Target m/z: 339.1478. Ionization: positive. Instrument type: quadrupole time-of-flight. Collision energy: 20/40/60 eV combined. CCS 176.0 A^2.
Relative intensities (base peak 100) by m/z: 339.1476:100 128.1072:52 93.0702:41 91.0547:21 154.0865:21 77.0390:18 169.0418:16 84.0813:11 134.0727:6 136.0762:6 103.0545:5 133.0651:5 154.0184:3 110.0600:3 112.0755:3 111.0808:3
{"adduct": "[M+H]+", "precursor_ion": "C17H24ClN2O3+", "diagnostic_ions": "91.0547 = benzyl/tropylium, 84.0813 = tetrahydropyridinium (piperidine type), 77.0390 = phenyl", "formula": "C17H23ClN2O3", "rdbe": "7", "groups": "alcohol, methoxy, urea, benzene ring, piperidine, pyrrolidine, aryl chloride", "smiles": "COc1ccc(CCNC(=O)N2C3CCC2CC(O)C3)c(Cl)c1", "name": "N-[2-(2-chloro-4-methoxyphenyl)ethyl]-3-hydroxy-8-azabicyclo[3.2.1]octane-8-carboxamide"}
